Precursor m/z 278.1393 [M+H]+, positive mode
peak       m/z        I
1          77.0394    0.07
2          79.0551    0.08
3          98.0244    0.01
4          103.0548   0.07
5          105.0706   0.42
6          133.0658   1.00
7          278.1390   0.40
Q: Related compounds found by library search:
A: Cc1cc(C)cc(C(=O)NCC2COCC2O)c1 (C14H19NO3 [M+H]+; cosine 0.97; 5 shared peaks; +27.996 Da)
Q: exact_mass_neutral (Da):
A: 277.1314
Q: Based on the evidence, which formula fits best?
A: C15H19NO4
Q: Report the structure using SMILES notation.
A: Cc1cccc(C)c1C(=O)N1CCC(O)(C(=O)O)CC1
Q: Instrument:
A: Bruker timsTOF Pro 2
Q: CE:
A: 20/40/60 eV combined
Q: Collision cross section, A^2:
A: 161.1
